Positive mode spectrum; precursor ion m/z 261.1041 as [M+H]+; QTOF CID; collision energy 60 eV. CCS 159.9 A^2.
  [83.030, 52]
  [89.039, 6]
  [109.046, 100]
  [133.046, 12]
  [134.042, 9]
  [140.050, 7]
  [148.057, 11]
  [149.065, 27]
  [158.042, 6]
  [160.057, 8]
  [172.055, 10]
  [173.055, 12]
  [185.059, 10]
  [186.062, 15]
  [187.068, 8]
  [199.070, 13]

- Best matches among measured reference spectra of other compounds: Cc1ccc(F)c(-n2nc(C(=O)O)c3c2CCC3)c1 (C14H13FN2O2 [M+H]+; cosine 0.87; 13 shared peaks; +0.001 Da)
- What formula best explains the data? C14H13FN2O2
- Any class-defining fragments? 109.046 = fluorobenzyl
- Annotation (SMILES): Cc1cc(F)cc(-n2nc(C(=O)O)c3c2CCC3)c1
